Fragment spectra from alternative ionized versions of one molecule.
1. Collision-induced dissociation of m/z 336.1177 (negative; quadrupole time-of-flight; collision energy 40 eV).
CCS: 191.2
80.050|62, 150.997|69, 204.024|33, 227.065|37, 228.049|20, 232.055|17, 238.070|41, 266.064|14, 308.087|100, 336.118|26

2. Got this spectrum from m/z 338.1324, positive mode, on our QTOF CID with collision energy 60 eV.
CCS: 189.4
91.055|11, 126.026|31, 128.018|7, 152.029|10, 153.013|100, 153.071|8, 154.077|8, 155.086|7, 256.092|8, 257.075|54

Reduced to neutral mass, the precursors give 337.1250 from 336.1177 as [M-H]-; 337.1251 from 338.1324 as [M+H]+.
{"formula": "C19H19N3OS", "fragments": "from the [M+H]+ precursor, 257.075 C14H13N2OS+, 153.013 C6H5N2OS+, 152.029 C6H6N3S+, 126.026 C5H6N2S+, 91.055 C7H7+", "smiles": "N#CC1(C(=O)Nc2nc3c(s2)CC(c2ccccc2)CC3)CCC1"}
